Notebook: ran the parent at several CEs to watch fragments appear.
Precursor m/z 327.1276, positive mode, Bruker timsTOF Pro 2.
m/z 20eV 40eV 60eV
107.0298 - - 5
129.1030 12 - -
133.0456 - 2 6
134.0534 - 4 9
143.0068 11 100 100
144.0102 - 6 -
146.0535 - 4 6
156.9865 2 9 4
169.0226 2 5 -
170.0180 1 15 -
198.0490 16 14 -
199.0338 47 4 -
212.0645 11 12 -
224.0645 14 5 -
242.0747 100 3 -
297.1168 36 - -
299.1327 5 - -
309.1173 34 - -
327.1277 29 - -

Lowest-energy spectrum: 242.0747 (C12H14ClFNO+) on top. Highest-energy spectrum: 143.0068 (C7H5ClF+) on top.
1. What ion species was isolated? [M+H]+
2. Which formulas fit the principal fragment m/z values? 309.1173 C16H19ClFN2O+; 297.1168 C15H19ClFN2O+; 242.0747 C12H14ClFNO+; 224.0645 C12H12ClFN+; 212.0645 C11H12ClFN+; 199.0338 C10H9ClFO+; 198.0490 C10H10ClFN+; 170.0180 C8H6ClFN+
3. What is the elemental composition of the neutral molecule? C16H20ClFN2O2
4. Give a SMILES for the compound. C=CCNC(=O)C(C)NC1CCOC1c1ccc(Cl)c(F)c1
